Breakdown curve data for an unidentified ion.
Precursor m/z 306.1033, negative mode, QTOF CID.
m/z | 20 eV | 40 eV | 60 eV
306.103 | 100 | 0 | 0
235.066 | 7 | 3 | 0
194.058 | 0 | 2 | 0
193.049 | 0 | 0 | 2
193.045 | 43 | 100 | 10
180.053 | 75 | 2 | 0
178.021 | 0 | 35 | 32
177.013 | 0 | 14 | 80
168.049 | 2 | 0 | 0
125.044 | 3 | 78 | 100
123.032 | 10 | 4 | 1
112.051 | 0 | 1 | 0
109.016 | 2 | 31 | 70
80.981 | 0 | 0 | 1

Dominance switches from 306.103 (C13H16N5O2S-) to 125.044 (C7H9S-) across the collision energy range.
Ionization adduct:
[M-H]-
Which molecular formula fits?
C13H17N5O2S
Give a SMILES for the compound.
CNC(=O)Cn1cnc(NC(=O)c2ccc(C(C)C)s2)n1
